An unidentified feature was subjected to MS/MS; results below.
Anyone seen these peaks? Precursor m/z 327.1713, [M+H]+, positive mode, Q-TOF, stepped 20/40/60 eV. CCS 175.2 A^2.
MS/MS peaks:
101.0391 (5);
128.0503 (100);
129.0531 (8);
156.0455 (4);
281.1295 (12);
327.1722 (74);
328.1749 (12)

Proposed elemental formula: C19H22N2O3. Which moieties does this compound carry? ester; amide; benzene ring; pyridine; piperidine. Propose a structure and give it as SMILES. CCOC(=O)CC1CCN(C(=O)c2nccc3ccccc23)CC1. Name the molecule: ethyl 2-[1-(isoquinoline-1-carbonyl)piperidin-4-yl]acetate.
